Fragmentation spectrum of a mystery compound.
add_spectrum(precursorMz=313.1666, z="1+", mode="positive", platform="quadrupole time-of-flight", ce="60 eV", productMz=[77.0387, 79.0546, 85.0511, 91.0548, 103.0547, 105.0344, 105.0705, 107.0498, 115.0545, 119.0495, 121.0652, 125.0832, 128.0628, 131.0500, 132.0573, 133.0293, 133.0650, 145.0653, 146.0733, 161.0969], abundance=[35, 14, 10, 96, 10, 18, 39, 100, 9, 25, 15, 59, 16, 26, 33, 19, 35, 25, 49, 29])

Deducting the [M+H]+ adduct from the precursor gives 313.1666 - 1.0073 = 312.1593 Da.
Formula: C17H20N4O2, +2.2 ppm, RDBE 10 (one of 31 candidates at 10 ppm).
The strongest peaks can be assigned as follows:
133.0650 C9H9O+, loss of C8H12N4O
125.0832 C5H9N4+, loss of C12H12O2
107.0498 C7H7O+, loss of C10H14N4O
105.0705 C8H9+, loss of C9H12N4O2
91.0548 C7H7+, loss of C10H14N4O2; benzyl/tropylium
Candidate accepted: CC1(C)CC(C(=O)Nc2nncn2C2CC2)c2ccccc2O1, C17H20N4O2.
